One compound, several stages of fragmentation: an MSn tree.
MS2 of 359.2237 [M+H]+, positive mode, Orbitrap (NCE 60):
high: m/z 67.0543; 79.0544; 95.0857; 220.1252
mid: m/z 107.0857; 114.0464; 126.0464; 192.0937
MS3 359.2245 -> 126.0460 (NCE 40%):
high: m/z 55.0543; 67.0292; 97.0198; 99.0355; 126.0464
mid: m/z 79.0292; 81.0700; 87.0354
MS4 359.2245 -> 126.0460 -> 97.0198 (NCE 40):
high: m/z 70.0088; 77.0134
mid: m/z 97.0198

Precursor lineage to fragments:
C20H28FN4O+ -(C15H23NO)-> C5H5FN3+ -(CH3N)-> C4H2FN2+
Molecular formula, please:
C20H27FN4O
Any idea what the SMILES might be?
O=C(NC12CCCC1N(c1cc(F)ncn1)CCC2)C1CC2CCCC21
